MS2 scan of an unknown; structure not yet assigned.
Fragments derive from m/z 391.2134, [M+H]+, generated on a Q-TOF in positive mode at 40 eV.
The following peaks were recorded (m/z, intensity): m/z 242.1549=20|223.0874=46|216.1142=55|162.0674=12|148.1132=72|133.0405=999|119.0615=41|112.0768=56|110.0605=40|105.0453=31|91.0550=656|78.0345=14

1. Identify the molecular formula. C23H26N4O2
2. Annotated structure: c1(CN(C(=O)C2CCN(C(=O)c3cc(C#N)cn3C)CC2)C2CC2)ccccc1
